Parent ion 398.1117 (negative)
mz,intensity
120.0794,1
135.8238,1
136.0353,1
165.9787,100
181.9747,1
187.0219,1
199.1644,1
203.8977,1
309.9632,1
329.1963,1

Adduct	[M-H]-
Neutral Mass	399.1188
Candidate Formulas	C19H21N5OS2 (+0.6 ppm), C23H17N3O4 (-7.3 ppm), C11H24ClF2N3O8 (-7.6 ppm); 154 CHNOPSFCl formulas within 10 ppm
Formula	C19H21N5OS2
Fragments	165.9787 C7H4NS2-
Groups	amide; piperidine; thiophene; thiazole; pyrimidine
Smiles	CCc1cc(N2CCC(NC(=O)c3cnc(-c4ccsc4)s3)CC2)ncn1
Instrument	Bruker timsTOF Pro 2
Collision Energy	40 eV
Ccs	217.6
